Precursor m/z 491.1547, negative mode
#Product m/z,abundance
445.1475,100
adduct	[M+HCOO]-
candidate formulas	C22H21F3N4O3 (-0.2 ppm), C25H29ClFO2P (-2.9 ppm), C20H26F3N2O4P (-3.9 ppm), C27H27ClN2S (-4.1 ppm), C12H22F4N10O2S (-4.3 ppm); 119 CHNOPSFCl formulas within 5 ppm
formula	C22H21F3N4O3
smiles	O=C(NCc1ccco1)c1cc(C2CCN(C(=O)c3cccc(C(F)(F)F)c3)CC2)[nH]n1
instrument	Orbitrap ID-X
collision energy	20% (normalized)
